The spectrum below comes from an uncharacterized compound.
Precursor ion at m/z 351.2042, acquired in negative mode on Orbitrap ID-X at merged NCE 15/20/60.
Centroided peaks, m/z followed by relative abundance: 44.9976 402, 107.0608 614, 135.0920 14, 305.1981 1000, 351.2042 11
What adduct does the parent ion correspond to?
[M+HCOO]-
Predicted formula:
C16H26N4O2
Propose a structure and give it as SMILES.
Cc1nc2c([nH]1)CC(C(=O)NCCCN1CCOCC1)CC2
